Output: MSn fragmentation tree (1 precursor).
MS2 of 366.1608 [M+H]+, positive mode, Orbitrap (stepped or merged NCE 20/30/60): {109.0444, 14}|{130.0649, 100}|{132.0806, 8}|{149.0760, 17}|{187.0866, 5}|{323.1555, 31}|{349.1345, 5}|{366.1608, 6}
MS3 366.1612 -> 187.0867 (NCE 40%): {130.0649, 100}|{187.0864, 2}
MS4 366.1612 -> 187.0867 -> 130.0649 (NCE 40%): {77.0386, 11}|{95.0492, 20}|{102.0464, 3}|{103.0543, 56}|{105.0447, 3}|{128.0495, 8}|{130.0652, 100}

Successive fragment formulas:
C21H21FN3O2+ -(C10H10FNO)-> C11H11N2O+ -(C2H3NO)-> C9H8N+
Empirical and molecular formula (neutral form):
C21H20FN3O2
Compound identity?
1-{2-[2-(4-fluorophenyl)pyrrolidin-1-yl]-2-oxoethyl}-1H-indole-3-carboxamide
Structure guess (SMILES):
NC(=O)c1cn(CC(=O)N2CCCC2c2ccc(F)cc2)c2ccccc12
